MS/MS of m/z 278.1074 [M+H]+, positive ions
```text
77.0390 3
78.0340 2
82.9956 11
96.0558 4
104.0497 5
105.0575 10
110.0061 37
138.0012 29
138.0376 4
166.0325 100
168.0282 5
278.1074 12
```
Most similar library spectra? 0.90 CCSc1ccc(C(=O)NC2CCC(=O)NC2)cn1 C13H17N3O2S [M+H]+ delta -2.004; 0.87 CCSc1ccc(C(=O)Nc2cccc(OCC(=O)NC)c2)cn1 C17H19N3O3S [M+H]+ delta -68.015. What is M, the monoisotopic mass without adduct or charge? 277.0997. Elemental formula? C12H15N5OS. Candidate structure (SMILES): CCSc1ccc(C(=O)NCCc2nnc[nH]2)cn1. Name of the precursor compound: 6-(ethylsulfanyl)-N-[2-(4H-1,2,4-triazol-3-yl)ethyl]pyridine-3-carboxamide. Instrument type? Bruker timsTOF Pro 2. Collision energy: 20/40/60 eV combined. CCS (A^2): 171.2.
